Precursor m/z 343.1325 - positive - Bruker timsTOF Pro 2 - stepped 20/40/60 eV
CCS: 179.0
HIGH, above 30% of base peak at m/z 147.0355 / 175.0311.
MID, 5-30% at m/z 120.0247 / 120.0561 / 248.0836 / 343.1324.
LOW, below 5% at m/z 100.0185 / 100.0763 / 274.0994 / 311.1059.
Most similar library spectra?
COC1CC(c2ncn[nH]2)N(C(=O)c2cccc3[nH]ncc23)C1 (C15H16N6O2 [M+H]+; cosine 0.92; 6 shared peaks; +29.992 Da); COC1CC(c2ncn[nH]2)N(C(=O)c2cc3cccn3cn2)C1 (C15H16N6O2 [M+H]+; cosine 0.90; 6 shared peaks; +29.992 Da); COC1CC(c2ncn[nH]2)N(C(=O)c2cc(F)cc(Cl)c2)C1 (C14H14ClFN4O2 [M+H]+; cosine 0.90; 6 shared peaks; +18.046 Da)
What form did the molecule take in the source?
[M+H]+
Composition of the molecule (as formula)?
C16H15FN6O2
Q: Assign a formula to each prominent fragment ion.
248.0836 C12H11FN3O2+; 175.0311 C9H4FN2O+; 147.0355 C8H4FN2+; 120.0561 C6H6N3+
What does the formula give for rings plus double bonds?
12
Deduced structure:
COC1CC(c2ncn[nH]2)N(C(=O)c2cc3nccnc3cc2F)C1
